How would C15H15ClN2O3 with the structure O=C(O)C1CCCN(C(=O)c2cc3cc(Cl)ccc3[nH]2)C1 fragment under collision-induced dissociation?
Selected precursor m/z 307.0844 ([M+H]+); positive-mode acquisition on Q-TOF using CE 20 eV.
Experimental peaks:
84.081: 90 [C5H10N+] | 112.076: 191 [C6H10NO+] | 128.072: 44 [C6H10NO2+] | 130.086: 999 [C6H12NO2+] | 156.065: 230 [C7H10NO3+] | 178.006: 700 [C9H5ClNO+] | 261.079: 26 [C14H14ClN2O+] | 289.074: 277 [C15H14ClN2O2+] | 307.085: 253 [C15H16ClN2O3+]
Ion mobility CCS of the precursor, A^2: 169.5
